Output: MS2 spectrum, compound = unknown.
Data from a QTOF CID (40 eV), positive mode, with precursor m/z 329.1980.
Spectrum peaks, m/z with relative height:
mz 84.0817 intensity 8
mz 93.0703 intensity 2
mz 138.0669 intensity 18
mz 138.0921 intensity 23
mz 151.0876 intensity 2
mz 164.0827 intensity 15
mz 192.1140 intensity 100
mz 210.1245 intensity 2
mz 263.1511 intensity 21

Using [M+H]+, the arithmetic 329.1980 - 1.0073 gives 328.1907 Da for M.
Accurate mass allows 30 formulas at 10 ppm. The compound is C18H24N4O2 (+2.4 ppm, 9 rings plus double bonds).
Can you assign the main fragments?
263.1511 C13H19N4O2+, loss of C5H6
192.1140 C10H14N3O+, loss of C8H11NO
164.0827 C8H10N3O+, loss of C10H15NO
138.0921 C8H12NO+, loss of C10H13N3O
138.0669 C6H8N3O+, loss of C12H17NO
84.0817 C5H10N+, loss of C13H15N3O2; tetrahydropyridinium (piperidine type)
Annotation: Cn1ccnc(N2CCCC(NC(=O)C3CC4C=CC3C4)C2)c1=O, C18H24N4O2
